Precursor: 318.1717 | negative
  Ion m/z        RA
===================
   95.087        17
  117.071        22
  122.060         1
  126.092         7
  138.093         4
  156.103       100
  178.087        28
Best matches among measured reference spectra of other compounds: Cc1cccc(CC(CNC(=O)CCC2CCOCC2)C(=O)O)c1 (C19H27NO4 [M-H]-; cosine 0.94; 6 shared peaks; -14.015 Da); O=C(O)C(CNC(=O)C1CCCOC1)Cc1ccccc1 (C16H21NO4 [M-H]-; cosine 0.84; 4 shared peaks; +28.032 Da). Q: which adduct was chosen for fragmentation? [M-H]-. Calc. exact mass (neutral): 319.1784. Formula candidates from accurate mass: C18H25NO4 (+1.9 ppm), C16H27F2NOS (+2.6 ppm), C16H30FNS2 (-4.4 ppm), C11H22FN7O3 (+6.8 ppm), C13H23F2N5O2 (-9.4 ppm); 20 CHNOPSFCl formulas within 10 ppm. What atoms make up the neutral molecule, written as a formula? C18H25NO4. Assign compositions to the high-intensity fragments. 178.087 C10H12NO2-, 156.103 C8H14NO2-, 138.093 C8H12NO-, 126.092 C7H12NO-, 117.071 C9H9-, 95.087 C7H11-. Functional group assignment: carboxylic acid, amide, benzene ring. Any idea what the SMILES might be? Cc1ccccc1C(CC(=O)O)NC(=O)CCC1CCOCC1. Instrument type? Bruker timsTOF Pro 2. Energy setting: 40 eV. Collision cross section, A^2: 180.7.
